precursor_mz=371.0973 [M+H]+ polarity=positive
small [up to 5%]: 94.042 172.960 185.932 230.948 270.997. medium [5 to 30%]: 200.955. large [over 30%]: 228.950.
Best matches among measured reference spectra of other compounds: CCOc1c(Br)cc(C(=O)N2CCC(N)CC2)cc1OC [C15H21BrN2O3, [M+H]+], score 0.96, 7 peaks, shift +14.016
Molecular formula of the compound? C16H23BrN2O3
SMILES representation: c1(OC)cc(C(=O)N2CCCC(N)C2)cc(Br)c1OCCC
Instrument: Bruker timsTOF Pro 2
Which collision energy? 40 eV
CCS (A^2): 188.0
